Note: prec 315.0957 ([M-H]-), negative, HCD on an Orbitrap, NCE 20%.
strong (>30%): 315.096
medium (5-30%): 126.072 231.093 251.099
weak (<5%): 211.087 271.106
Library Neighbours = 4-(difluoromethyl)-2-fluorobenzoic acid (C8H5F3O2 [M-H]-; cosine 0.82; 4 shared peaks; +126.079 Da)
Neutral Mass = 316.1035
Candidate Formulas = C14H15F3N2O3 (-1.6 ppm), C7H12F4N8O2 (+3.3 ppm), C11H16N4O7 (+3.4 ppm), C14H18ClF5 (+4.0 ppm), C9H18F2N4O4S (+4.1 ppm); 32 CHNOPSFCl formulas within 5 ppm
Formula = C14H15F3N2O3
Precursor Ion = C14H14F3N2O3-
Fragments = 271.106 C13H14F3N2O-; 251.099 C13H13F2N2O-; 231.093 C13H12FN2O-; 211.087 C13H11N2O-; 126.072 C7H9FN-
Rdbe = 7
Smiles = CC1(C)C(C(F)(F)F)CCN1C(=O)c1ccnc(C(=O)O)c1
